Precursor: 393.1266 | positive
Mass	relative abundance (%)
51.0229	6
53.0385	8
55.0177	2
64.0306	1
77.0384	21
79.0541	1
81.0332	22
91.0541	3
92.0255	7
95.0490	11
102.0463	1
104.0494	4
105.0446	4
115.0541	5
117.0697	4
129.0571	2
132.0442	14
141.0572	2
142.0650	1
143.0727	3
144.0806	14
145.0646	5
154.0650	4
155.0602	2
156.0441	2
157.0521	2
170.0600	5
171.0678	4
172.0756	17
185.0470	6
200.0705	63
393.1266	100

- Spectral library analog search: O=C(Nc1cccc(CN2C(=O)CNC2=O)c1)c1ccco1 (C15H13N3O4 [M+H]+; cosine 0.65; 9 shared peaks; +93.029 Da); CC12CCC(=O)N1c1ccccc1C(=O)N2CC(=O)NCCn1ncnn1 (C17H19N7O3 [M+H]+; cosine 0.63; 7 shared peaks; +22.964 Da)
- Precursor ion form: [M+H-H2O]+
- What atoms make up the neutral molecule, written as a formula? C22H22N2O4S
- Product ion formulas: 132.0442 C8H6NO+, 104.0494 C7H6N+, 95.0490 C6H7O+, 92.0255 C6H4O+, 91.0541 C7H7+, 77.0384 C6H5+, 53.0385 C4H5+, 51.0229 C4H3+
- Double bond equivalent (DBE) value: 13
- What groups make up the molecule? amide, methoxy, benzene ring, furan, thiophene
- In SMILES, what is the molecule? COc1ccccc1NC(=O)c1c(NC(=O)c2ccco2)sc2c1CCC(C)C2
- Can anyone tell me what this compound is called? N-{3-[(2-methoxyphenyl)carbamoyl]-6-methyl-4,5,6,7-tetrahydro-1-benzothiophen-2-yl}furan-2-carboxamide
- Instrument: Orbitrap ID-X, MSn scans merged into one pseudo-MS2
- Collision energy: NCE 20/40/60 merged
